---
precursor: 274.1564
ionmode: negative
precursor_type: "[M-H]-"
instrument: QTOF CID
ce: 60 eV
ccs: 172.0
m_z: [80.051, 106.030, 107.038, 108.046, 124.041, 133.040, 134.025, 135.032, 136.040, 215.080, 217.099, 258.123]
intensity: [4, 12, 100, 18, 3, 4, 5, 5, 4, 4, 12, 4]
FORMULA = C15H21N3O2
SMILES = Cc1cc(=O)[nH]cc1C(=O)N1CC2CN(C)CC2(C)C1
